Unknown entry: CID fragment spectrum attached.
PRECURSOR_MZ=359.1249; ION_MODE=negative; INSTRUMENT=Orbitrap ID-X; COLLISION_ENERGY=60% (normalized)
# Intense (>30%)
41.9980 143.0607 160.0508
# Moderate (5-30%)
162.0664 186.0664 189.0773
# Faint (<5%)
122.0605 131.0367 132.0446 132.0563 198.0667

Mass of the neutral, [M-H]- basis: 359.1249 + 1.0073 = 360.1322 Da
Against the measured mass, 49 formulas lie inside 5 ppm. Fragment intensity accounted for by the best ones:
C14H16F4N6O 0.0 ppm, 100%
C11H20N8O4S -1.8 ppm, 99%
C19H16N6O2 -3.6 ppm, 100%
C10H18FN10O2P -3.9 ppm, 100%
Rather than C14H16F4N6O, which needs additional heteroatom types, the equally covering C19H16N6O2 is selected (-3.6 ppm, RDBE 15).
Proposed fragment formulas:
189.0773 C9H9N4O-, loss of C10H6N2O
186.0664 C10H8N3O-, loss of C9H7N3O
162.0664 C8H8N3O-, loss of C11H7N3O
160.0508 C8H6N3O-, loss of C11H9N3O
143.0607 C9H7N2-, loss of C10H8N4O2
132.0563 C7H6N3-, loss of C12H9N3O2
41.9980 CNO-, loss of C18H15N5O; cyanate
Substructures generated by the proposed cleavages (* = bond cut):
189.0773 *N1CCc2nc3cc[nH]n3c(=O)c2C1
186.0664 *N(*)C(=O)c1cc(-c2ccccc2)n[nH]1
143.0607 *c1cc(-c2ccccc2)n[nH]1
Output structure O=C(c1cc(-c2ccccc2)n[nH]1)N1CCc2nc3cc[nH]n3c(=O)c2C1, formula C19H16N6O2.
